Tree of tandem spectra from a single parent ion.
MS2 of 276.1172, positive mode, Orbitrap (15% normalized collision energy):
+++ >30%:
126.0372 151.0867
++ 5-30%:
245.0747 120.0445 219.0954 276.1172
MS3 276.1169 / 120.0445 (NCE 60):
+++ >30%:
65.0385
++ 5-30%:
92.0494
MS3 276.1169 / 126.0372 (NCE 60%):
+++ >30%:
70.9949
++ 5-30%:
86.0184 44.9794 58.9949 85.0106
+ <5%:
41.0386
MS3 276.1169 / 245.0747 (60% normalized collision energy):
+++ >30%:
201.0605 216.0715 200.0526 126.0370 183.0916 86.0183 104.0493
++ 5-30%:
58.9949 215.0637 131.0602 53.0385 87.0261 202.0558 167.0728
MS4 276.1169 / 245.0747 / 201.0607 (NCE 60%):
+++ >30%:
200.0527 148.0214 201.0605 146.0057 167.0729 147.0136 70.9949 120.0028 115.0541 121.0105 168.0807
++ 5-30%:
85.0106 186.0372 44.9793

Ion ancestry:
C14H18N3OS+, minus C7H12N2S gives C7H6NO+
C14H18N3OS+, minus C8H10N2O gives C6H8NS+
C14H18N3OS+, minus CH5N gives C13H13N2OS+, minus CH2NO gives C12H11NS+
Question: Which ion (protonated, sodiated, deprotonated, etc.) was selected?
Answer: [M+H]+
Question: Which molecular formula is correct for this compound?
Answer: C14H17N3OS
Question: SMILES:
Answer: CNC(=O)c1ccc(NCc2nc(C)c(C)s2)cc1
